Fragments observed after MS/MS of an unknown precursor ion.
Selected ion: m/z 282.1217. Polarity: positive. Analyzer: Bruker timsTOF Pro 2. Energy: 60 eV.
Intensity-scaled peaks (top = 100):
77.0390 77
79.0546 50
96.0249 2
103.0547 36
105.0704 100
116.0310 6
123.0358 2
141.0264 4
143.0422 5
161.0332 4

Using [M+H]+, the arithmetic 282.1217 - 1.0073 gives 281.1144 Da for M.
For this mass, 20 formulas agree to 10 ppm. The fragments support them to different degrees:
C14H14F3N3 +1.6 ppm, 99%
C9H12FN9O -1.6 ppm, 94%
C12H11N9 +2.4 ppm, 92%
C7H17FN7O2P -7.5 ppm, 93%
Given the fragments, C14H14F3N3 is the most plausible formula (+1.6 ppm; RDBE 8).
Formulas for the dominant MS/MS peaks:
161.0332 C6H4F3N2+, loss of C8H11N
143.0422 C6H5F2N2+, loss of C8H10FN
141.0264 C6H3F2N2+, loss of C8H12FN
105.0704 C8H9+, loss of C6H6F3N3
103.0547 C8H7+, loss of C6H8F3N3
79.0546 C6H7+, loss of C8H8F3N3
77.0390 C6H5+, loss of C8H10F3N3; phenyl
Assign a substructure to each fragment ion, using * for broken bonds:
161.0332 *c1nc(C)cc(C(F)(F)F)n1
105.0704 *Cc1ccccc1C
103.0547 *Cc1ccccc1C
79.0546 *c1ccccc1*
Answer: C14H14F3N3, Cc1cc(C(F)(F)F)nc(NCc2ccccc2C)n1
